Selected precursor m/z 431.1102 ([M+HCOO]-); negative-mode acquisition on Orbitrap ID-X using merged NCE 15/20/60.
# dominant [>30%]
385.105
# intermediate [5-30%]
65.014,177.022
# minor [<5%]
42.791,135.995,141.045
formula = C17H18ClF3N4O
smiles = c1ccc(Cl)c(-c2cc(C(=O)NCC3CCN(CC(F)(F)F)C3)[nH]n2)c1
